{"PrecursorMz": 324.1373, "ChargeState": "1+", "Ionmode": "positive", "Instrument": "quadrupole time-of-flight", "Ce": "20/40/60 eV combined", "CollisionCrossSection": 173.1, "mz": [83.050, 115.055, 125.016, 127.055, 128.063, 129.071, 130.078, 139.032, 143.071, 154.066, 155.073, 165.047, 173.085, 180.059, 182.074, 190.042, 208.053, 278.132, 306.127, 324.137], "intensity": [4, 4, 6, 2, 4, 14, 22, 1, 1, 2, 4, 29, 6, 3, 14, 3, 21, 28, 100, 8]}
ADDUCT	[M+H]+
FORMULA	C17H22ClNO3
GROUPS	carboxylic acid, amide, benzene ring, aryl chloride
SMILES	CC1CN(C(=O)CC(C)(C)CC(=O)O)Cc2c(Cl)cccc21
